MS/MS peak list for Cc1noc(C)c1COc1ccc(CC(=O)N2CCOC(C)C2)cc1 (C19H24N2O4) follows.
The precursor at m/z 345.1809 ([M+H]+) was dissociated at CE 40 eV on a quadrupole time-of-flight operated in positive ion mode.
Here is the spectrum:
Mass;INTENSITY;assignment
68.0514;15;C4H6N+
84.0819;5;C5H10N+
102.0924;46;C5H12NO+
107.0502;15;C7H7O+
110.0610;100;C6H8NO+
